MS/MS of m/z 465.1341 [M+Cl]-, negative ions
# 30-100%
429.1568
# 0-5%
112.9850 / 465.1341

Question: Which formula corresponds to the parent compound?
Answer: C24H22N4O4
Question: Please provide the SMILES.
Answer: COc1ccc(C(=O)NCC(=O)Nc2ccc(-n3cnc4ccccc43)cc2)cc1OC
Question: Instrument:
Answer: Orbitrap ID-X
Question: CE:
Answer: NCE 15
